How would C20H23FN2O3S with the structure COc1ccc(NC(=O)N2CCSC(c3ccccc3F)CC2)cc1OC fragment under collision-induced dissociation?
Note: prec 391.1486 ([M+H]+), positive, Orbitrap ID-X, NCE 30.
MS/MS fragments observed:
[61.0103, 33] | [88.0212, 154] | [90.0368, 999] | [116.0161, 675] | [135.0601, 138] | [149.0230, 21] | [166.0862, 26] | [209.0922, 64] | [212.0903, 237]
